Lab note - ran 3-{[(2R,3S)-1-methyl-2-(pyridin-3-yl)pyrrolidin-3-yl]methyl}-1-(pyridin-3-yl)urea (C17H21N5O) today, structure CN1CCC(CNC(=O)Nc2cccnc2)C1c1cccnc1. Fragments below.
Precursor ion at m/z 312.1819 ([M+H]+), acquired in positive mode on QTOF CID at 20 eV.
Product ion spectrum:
major (>30%): 121.040 [C6H5N2O+] / 192.150 [C11H18N3+] | moderate (5-30%): 163.124 [C10H15N2+] / 175.124 [C11H15N2+] / 312.182 [C17H22N5O+] | minor (<5%): 161.108 [C10H13N2+]
CCS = 176.7
